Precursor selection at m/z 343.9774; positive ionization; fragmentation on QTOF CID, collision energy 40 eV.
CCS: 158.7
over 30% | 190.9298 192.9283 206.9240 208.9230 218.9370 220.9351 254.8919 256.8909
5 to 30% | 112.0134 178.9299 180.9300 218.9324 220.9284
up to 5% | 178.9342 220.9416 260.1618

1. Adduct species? [M+H]+
2. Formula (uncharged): C10H12BrF2NO3S
3. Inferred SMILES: CCC(CO)NS(=O)(=O)c1ccc(F)c(Br)c1F
